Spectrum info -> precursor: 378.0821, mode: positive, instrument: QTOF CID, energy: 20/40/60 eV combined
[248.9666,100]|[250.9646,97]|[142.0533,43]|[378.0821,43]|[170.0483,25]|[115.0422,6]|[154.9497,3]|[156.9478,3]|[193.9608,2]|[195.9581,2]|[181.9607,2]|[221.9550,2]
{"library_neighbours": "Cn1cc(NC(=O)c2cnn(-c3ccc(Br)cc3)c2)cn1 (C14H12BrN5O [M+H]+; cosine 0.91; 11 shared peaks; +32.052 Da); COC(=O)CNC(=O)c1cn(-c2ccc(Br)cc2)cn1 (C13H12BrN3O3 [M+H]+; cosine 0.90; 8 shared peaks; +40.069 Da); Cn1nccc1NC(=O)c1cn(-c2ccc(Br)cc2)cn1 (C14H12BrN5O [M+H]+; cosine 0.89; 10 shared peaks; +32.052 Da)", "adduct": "[M+H]+", "neutral_mass": "377.0739", "formula": "C17H20BrN3O2", "fragments": "248.9666 C10H6BrN2O+, 170.0483 C10H6N2O+, 142.0533 C9H6N2+", "name": "1-(4-bromophenyl)-N-ethyl-N-[(oxolan-3-yl)methyl]-1H-pyrazole-4-carboxamide", "smiles": "CCN(CC1CCOC1)C(=O)c1cnn(-c2ccc(Br)cc2)c1"}
